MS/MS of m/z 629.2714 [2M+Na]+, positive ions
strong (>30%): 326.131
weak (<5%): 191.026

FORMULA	C16H21N3OS
SMILES	CCc1nc(NC(=O)c2cc(C)n(C3CC3)c2C)sc1C
INSTRUMENT	Bruker timsTOF Pro 2
COLLISION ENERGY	stepped 20/40/60 eV
CCS	265.1
